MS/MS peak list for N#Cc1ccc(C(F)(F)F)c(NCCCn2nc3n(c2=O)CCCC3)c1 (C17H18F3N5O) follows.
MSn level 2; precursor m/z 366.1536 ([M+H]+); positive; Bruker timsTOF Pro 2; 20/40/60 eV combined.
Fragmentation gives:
[82.066,13]; [98.035,6] C3H4N3O+; [134.041,9]
[140.050,5]; [140.082,100] C6H10N3O+; [141.047,3]
[152.082,80] C7H10N3O+; [161.052,9]; [167.061,5]
[180.114,57] C9H14N3O+; [187.067,14] C11H8FN2+; [207.074,9]
[326.141,11] C17H17FN5O+; [346.148,45] C17H18F2N5O+; [366.154,6] C17H19F3N5O+
Ion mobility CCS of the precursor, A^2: 182.0
